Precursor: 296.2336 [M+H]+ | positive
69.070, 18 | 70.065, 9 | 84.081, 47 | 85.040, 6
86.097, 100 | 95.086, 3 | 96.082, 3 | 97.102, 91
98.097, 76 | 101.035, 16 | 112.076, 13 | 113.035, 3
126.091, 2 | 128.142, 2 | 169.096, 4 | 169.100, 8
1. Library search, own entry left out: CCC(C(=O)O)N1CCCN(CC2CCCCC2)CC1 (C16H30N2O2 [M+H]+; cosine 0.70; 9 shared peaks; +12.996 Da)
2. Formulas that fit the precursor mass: C9H29N9S (-1.1 ppm), C16H29N3O2 (+1.2 ppm), C13H30FN3O3 (-2.7 ppm), C14H28F3N3 (+9.5 ppm); 6 CHNOPSFCl formulas within 10 ppm
3. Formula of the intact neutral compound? C16H29N3O2
4. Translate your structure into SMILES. CC1CCC(N(C)C(=O)NCC(=O)N2CCCCC2)CC1
5. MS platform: Bruker timsTOF Pro 2
6. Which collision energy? 60 eV
7. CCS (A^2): 179.4
